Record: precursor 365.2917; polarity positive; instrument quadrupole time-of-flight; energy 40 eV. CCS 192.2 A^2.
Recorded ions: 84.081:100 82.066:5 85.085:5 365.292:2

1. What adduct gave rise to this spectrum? [M+H]+
2. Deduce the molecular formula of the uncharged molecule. C20H36N4O2
3. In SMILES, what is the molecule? C1CC(CN(C)C(=O)C2CCCN2C)CCC1NC(=O)C1CCCN1C
